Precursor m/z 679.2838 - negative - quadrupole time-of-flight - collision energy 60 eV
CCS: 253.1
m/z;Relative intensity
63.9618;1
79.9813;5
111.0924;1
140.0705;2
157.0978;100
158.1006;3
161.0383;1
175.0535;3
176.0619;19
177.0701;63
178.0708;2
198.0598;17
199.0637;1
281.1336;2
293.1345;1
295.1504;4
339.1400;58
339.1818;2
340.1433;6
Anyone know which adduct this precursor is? [2M-H]-
Molecule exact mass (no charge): 340.1457
What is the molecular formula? C16H24N2O4S
Name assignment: 2-{4-[(2,6-dimethylphenyl)methanesulfonamido]piperidin-1-yl}acetic acid
Tentative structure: Cc1cccc(C)c1CS(=O)(=O)NC1CCN(CC(=O)O)CC1
